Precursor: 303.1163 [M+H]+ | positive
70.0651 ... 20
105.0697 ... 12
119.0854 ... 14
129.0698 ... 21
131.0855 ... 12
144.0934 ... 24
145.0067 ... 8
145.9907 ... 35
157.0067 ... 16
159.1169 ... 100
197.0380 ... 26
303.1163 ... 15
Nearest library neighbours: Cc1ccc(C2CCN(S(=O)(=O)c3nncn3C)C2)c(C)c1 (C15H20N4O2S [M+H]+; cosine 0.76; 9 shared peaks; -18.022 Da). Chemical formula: C16H18N2O2S. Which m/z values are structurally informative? 70.0651 = pyrrolinium (proline/pyrrolidine immonium). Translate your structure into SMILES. Cc1cccc(C2CCCN2C(=O)c2csc(=O)[nH]2)c1C. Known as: 4-[2-(2,3-dimethylphenyl)pyrrolidine-1-carbonyl]-2,3-dihydro-1,3-thiazol-2-one. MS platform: Orbitrap ID-X. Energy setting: stepped or merged NCE 20/30/60.
